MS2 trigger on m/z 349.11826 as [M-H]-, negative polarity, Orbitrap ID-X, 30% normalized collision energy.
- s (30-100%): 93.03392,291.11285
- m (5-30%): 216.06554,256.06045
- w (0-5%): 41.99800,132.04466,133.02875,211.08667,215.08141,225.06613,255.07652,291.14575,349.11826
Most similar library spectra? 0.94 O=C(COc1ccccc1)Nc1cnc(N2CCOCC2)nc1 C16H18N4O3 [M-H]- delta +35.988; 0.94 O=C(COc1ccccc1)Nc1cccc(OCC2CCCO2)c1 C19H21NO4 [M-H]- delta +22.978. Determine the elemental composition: C20H18N2O4. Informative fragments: 41.99800 = cyanate. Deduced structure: O=C(COc1ccccc1)Nc1cccc(C(=O)NCc2ccco2)c1.
